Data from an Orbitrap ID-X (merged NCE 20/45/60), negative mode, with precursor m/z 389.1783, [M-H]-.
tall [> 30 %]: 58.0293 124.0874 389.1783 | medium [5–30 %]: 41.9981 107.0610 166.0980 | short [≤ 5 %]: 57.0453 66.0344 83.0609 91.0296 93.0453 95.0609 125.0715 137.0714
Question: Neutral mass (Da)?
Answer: 390.1856
Question: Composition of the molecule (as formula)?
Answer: C23H23FN4O
Question: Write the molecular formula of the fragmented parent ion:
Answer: C23H22FN4O-
Question: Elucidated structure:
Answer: Cn1cc(CCNC(=O)CCc2c(-c3ccccc3)[nH]c3ccc(F)cc23)cn1
